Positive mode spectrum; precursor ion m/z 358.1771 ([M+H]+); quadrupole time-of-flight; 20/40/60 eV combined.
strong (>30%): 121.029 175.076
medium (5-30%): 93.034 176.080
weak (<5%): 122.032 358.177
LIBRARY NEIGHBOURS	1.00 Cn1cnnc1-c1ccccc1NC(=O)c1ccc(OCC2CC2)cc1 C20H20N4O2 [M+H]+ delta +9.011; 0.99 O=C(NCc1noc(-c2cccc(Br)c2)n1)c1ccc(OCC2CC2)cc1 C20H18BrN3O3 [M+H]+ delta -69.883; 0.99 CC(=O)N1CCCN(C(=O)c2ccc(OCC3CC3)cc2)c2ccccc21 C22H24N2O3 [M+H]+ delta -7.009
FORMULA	C19H23N3O4
FRAGMENTS	175.076 C11H11O2+, 121.029 C7H5O2+, 93.034 C6H5O+
SMILES	COC1CC(c2nnc(C)o2)N(C(=O)c2ccc(OCC3CC3)cc2)C1
